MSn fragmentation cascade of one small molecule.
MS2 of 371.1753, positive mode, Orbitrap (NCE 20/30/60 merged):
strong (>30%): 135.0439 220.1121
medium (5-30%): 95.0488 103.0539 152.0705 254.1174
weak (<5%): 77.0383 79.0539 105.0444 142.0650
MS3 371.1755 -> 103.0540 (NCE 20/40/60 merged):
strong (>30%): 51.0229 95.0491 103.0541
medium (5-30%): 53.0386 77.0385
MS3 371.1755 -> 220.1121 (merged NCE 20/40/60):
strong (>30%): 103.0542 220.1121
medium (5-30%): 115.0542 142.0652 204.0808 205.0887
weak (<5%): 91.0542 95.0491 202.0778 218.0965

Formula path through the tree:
C24H23N2O2+ -(C16H16N2O2)-> C8H7+
C24H23N2O2+ -(C8H9NO2)-> C16H14N+
Question: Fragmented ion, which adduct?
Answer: [M+H]+
Question: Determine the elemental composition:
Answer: C24H22N2O2
Question: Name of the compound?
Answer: N-[2-(1H-indol-3-yl)-2-phenylethyl]-2-methoxybenzamide
Question: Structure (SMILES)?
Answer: COc1ccccc1C(=O)NCC(c1ccccc1)c1c[nH]c2ccccc12
